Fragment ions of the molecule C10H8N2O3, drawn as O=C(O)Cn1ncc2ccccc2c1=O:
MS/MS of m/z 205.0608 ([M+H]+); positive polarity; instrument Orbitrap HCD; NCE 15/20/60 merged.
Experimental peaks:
MZ,height,label
77.0383,0.02,C6H5+
95.0489,0.12,
103.0414,0.02,
104.0492,0.26,
105.0445,0.03,
129.0446,0.03,C8H5N2+
130.0286,0.03,C8H4NO+
130.0399,0.02,
132.0442,0.34,
159.0551,1.00,C9H7N2O+
177.0659,0.03,C9H9N2O2+
187.0501,0.22,C10H7N2O2+
205.0606,0.10,C10H9N2O3+
